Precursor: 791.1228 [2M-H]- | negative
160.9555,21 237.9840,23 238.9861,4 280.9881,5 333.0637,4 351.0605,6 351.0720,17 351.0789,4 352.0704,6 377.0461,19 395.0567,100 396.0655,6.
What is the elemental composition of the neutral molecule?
C18H18Cl2N2O4
Which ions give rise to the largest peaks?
395.0567 C18H17Cl2N2O4-; 377.0461 C18H15Cl2N2O3-; 237.9840 C11H6Cl2NO-; 160.9555 C6H3Cl2O-
What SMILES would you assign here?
CC(C)(CCC(=O)O)NC(=O)c1ccc(Oc2cccc(Cl)c2Cl)nc1
MS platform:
Bruker timsTOF Pro 2
Energy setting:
60 eV
CCS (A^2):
265.9
